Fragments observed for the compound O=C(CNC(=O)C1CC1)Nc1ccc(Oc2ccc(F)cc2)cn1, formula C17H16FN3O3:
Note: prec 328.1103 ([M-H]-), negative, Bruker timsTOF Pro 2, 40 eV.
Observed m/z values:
84.0453 [3%][C4H6NO-] 108.0326 [100%][C5H4N2O-] 124.0401 [6%][C6H6NO2-] 135.0205 [3%][C6H3N2O2-] 203.0621 [39%][C11H8FN2O-]
Ion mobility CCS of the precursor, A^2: 188.7
